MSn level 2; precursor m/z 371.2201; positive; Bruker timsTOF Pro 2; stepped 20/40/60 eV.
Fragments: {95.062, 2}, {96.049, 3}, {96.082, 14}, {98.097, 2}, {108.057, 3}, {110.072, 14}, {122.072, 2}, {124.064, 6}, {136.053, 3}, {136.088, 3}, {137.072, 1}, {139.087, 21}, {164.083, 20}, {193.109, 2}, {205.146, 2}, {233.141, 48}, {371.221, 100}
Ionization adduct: [M+H]+. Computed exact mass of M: 370.2117. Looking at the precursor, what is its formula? C19H27N6O2+. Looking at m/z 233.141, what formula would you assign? C12H17N4O+. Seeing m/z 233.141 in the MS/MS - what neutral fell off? C7H10N2O. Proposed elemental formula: C19H26N6O2. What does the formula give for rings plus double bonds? 10. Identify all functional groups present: lactam, tertiary amine, aniline nitrogen, pyridine, pyrrolidine, pyrazole. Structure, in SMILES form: CN(C)c1ncccc1OC1CCN(C2CCN(c3cnn(C)c3)C2=O)C1.
